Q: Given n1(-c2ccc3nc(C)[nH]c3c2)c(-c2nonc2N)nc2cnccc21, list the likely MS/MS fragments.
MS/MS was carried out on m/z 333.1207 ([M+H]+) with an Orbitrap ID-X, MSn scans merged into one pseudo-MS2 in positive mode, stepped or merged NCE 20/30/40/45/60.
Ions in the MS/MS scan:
m/z | Rel. Int. | Annotation
104.049 | 149 | 
131.060 | 148 | C8H7N2+
261.101 | 128 | 
273.089 | 235 | 
274.097 | 263 | 
275.104 | 1000 | 
291.099 | 288 | 
333.121 | 813 | C16H13N8O+
